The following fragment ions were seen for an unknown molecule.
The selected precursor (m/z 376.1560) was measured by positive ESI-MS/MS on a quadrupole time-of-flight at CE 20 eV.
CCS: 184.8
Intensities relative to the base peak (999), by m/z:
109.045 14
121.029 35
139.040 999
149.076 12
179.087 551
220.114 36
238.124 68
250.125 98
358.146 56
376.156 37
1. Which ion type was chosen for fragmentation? [M+H]+
2. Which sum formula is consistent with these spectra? C20H22FNO5
3. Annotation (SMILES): Cc1oc(CN(C)C(=O)C2(c3ccc(F)cc3)CCOCC2)cc1C(=O)O
